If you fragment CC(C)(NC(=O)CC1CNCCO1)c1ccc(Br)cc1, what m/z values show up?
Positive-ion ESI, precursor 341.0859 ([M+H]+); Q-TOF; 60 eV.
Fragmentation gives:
78.0461 2 C6H6+
82.0656 4 C5H8N+
84.0450 57 C4H6NO+
86.0609 21 C4H8NO+
89.0399 6
90.0475 5
91.0550 7
102.0462 3
115.0546 3 C9H7+
116.0589 2 C4H8N2O2+
117.0707 63 C9H9+
118.0780 45 C9H10+
156.9638 2 C6H6Br+
168.9652 100
180.9647 3 C8H6Br+
196.9969 13 C9H10Br+
CCS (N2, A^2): 172.2
